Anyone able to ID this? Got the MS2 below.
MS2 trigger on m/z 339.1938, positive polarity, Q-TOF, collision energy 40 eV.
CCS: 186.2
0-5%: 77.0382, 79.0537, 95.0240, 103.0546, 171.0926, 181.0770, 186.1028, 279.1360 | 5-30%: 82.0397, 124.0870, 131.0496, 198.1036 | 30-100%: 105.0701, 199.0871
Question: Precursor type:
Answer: [M+H]+
Question: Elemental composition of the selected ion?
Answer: C18H23N6O+
Question: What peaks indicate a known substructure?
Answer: 77.0382 = phenyl
Question: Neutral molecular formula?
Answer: C18H22N6O
Question: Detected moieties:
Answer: amide; benzene ring; pyrazole
Question: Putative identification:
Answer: 1-(2-phenylethyl)-N-{[1-(propan-2-yl)-1H-1,2,4-triazol-5-yl]methyl}-1H-pyrazole-3-carboxamide
Question: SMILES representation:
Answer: CC(C)n1ncnc1CNC(=O)c1ccn(CCc2ccccc2)n1
